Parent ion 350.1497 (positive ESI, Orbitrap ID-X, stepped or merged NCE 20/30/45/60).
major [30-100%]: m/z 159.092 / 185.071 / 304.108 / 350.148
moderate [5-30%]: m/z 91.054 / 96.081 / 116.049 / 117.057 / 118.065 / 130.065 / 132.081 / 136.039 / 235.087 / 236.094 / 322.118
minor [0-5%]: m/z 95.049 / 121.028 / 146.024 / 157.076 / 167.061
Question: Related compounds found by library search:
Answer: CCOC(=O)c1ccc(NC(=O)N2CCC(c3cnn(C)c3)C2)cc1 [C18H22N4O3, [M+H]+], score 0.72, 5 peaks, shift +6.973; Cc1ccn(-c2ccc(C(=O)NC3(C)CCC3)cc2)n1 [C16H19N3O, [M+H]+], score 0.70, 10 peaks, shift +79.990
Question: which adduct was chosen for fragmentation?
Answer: [M+H]+
Question: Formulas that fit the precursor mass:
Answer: C20H19N3O3 (-0.6 ppm), C16H23F3NO2P (+1.6 ppm), C13H19N9OS (-2.6 ppm); 29 CHNOPSFCl formulas within 5 ppm
Question: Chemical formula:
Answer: C20H19N3O3
Question: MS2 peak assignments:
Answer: 322.118 C18H16N3O3+; 304.108 C18H14N3O2+; 185.071 C11H9N2O+; 159.092 C10H11N2+; 118.065 C8H8N+; 117.057 C8H7N+; 116.049 C8H6N+; 91.054 C7H7+
Question: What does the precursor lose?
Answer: C2H4 (ethylene) to 322.118; C2H6O (ethanol) to 304.108
Question: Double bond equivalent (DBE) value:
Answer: 13
Question: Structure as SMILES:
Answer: CCOC(=O)c1cccc(NC(=O)c2cc(C)nn2-c2ccccc2)c1
Question: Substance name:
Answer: ETHYL 3-(3-METHYL-1-PHENYL-1H-PYRAZOLE-5-AMIDO)BENZOATE
